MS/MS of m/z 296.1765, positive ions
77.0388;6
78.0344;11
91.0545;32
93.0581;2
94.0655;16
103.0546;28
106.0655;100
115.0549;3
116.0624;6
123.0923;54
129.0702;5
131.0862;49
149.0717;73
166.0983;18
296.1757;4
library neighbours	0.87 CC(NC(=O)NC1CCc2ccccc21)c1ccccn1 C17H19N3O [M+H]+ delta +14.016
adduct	[M+H]+
neutral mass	295.1685
candidate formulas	C18H21N3O (+2.6 ppm), C16H26NO2P (-3.0 ppm), C11H18FN9 (+7.8 ppm); 14 CHNOPSFCl formulas within 10 ppm
formula	C18H21N3O
fragments	149.0717 C8H9N2O+; 123.0923 C7H11N2+; 106.0655 C7H8N+
groups	urea, benzene ring, pyridine
smiles	c1(C2(NC(=O)NCCc3ccccn3)CCC2)ccccc1
instrument	Bruker timsTOF Pro 2
collision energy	stepped 20/40/60 eV
ccs	170.1
